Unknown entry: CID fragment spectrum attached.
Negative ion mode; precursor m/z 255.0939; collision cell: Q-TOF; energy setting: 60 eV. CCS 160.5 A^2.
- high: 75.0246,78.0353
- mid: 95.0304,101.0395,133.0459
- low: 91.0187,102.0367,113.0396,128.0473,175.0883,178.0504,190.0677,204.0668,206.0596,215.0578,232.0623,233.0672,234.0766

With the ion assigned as [M-H]-, the free molecule has mass 255.0939 + 1.0073 = 256.1012.
Elemental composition C15H13FN2O (-0.1 ppm, RDBE 10), picked from 20 formulas within 10 ppm.
The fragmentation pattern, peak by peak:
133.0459 C9H6F-, loss of C6H6N2O
101.0395 C8H5-, loss of C7H7FN2O
95.0304 C6H4F-, loss of C9H8N2O
78.0353 C5H4N-, loss of C10H8FNO
Fragment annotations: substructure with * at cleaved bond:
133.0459 *C1CC1c1ccccc1F
95.0304 *c1ccccc1F
78.0353 *c1ccncc1
Final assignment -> N-[2-(2-fluorophenyl)cyclopropyl]pyridine-4-carboxamide, C15H13FN2O, C1(NC(=O)c2ccncc2)CC1c1ccccc1F
